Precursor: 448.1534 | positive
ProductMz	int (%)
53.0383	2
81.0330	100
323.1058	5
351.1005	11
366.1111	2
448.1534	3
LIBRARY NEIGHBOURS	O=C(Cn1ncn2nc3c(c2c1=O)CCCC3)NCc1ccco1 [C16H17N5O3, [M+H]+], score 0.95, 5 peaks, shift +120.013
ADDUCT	[M+H]+
NEUTRAL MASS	447.1464
CANDIDATE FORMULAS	C21H25N3O6S (-0.6 ppm), C29H21NO4 (-2.1 ppm), C17H18F5N7O2 (+4.3 ppm); 111 CHNOPSFCl formulas within 5 ppm
FORMULA	C21H25N3O6S
FRAGMENTS	351.1005 C16H19N2O5S+, 323.1058 C15H19N2O4S+, 81.0330 C5H5O+
RDBE	11
SMILES	CCC1Oc2ccc(S(=O)(=O)N3CCC(C(=O)NCc4ccco4)CC3)cc2NC1=O
NAME	1-[(2-ETHYL-3-OXO-3,4-DIHYDRO-2H-1,4-BENZOXAZIN-6-YL)SULFONYL]-N-[(FURAN-2-YL)METHYL]PIPERIDINE-4-CARBOXAMIDE
INSTRUMENT	Orbitrap ID-X
COLLISION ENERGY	20% (normalized)
